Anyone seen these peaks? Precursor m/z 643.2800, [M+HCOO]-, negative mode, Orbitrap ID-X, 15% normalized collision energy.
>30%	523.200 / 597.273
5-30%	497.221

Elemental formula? C31H42N4O6S
Precursor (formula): C32H43N4O8S-
Major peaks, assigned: 597.273 C31H41N4O6S-
Structure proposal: CC(C(=O)NC(C(=O)N1CCCC1c1nc(C(=O)c2cccc(O)c2)cs1)C1CCCCC1)N(C)C(=O)OC(C)(C)C
So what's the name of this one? cIAP1 ligand 1
